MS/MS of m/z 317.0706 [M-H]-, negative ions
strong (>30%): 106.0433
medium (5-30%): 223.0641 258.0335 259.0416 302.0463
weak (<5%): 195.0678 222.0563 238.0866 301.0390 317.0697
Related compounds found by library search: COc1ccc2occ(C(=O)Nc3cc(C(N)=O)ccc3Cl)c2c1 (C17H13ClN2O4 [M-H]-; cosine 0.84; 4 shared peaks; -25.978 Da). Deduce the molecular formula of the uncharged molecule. C16H15ClN2O3. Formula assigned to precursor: C16H14ClN2O3-. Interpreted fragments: 302.0463 C15H11ClN2O3-, 301.0390 C15H10ClN2O3-, 259.0416 C14H10ClNO2-, 258.0335 C14H9ClNO2-. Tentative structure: COc1cc(C(=O)Nc2ccc(Cl)c(C(N)=O)c2)ccc1C. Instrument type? Bruker timsTOF Pro 2. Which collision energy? 40 eV. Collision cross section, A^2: 179.8.
